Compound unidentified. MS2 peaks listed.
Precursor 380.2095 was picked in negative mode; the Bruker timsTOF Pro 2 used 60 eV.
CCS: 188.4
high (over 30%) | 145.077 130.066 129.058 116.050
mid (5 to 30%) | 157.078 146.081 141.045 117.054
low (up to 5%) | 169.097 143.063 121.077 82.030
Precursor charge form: [M-H]-. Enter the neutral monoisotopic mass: 381.2165. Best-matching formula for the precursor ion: C21H26N5O2-. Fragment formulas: 157.078 C10H9N2-, 145.077 C9H9N2-, 130.066 C9H8N-, 129.058 C9H7N-, 116.050 C8H6N-. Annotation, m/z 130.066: C9H8N-. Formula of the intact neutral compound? C21H27N5O2. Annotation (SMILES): COCCN1C(=O)CC(CNCc2cccc3cc[nH]c23)C1c1cnn(C)c1.
